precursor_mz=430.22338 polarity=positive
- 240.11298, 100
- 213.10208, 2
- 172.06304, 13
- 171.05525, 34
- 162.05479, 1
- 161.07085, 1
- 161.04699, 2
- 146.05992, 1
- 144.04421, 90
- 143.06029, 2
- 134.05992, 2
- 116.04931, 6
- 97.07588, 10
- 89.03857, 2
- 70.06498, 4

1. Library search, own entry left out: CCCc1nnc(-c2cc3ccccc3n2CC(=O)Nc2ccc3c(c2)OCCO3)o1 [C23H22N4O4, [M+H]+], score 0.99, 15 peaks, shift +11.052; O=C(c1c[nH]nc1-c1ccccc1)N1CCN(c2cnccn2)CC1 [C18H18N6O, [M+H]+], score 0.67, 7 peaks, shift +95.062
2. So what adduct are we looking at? [M+H]+
3. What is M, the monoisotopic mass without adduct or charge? 429.2165
4. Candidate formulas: C18H37Cl2N3O4 (0.0 ppm), C17H31N7O4S (+0.7 ppm), C25H27N5O2 (-0.9 ppm), C22H36FNO2S2 (-2.4 ppm), C14H29F6N5O3 (-3.2 ppm); 44 CHNOPSFCl formulas within 5 ppm
5. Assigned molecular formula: C25H27N5O2
6. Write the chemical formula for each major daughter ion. 240.11298 C14H14N3O+, 172.06304 C10H8N2O+, 171.05525 C10H7N2O+, 144.04421 C9H6NO+, 97.07588 C5H9N2+
7. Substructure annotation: amide, aniline nitrogen, benzene ring, indole, piperazine
8. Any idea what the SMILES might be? CCCc1nnc(-c2cc3ccccc3n2CC(=O)N2CCN(c3ccccc3)CC2)o1
9. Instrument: Orbitrap ID-X
10. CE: 60% (normalized)
